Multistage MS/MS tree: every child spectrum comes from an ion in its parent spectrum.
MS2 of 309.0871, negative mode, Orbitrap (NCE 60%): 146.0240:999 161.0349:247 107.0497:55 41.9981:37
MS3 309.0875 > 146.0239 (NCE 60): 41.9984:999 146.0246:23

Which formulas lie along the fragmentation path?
C17H13N2O4- -(C9H9NO2)-> C8H4NO2-
Question: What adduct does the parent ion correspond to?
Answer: [M-H]-
Question: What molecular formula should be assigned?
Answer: C17H14N2O4
Question: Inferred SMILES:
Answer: Cc1ccccc1OCC(=O)NN1C(=O)c2ccccc2C1=O
